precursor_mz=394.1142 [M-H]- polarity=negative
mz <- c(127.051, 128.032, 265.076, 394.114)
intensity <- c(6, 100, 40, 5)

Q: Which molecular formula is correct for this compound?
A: C19H20ClF2N3O2
Q: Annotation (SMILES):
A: CN(CC(=O)NCCc1ccc(Cl)cc1)CC(=O)Nc1cc(F)cc(F)c1
Q: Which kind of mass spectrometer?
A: Bruker timsTOF Pro 2
Q: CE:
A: 20 eV
Q: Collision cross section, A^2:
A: 190.5
